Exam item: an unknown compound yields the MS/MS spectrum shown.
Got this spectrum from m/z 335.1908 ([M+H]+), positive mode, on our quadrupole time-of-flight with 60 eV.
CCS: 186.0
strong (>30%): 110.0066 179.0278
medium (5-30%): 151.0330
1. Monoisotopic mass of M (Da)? 334.1827
2. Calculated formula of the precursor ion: C17H27N4OS+
3. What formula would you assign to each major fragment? 179.0278 C8H7N2OS+, 151.0330 C7H7N2S+
4. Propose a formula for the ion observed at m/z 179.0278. C8H7N2OS+
5. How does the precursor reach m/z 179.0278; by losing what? C9H20N2
6. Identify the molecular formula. C17H26N4OS
7. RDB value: 7
8. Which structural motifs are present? amide, tertiary amine, piperidine, thiophene, pyrazole
9. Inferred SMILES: Cc1nn(C)c2sc(C(=O)NCC(C)N3CCC(C)CC3)cc12
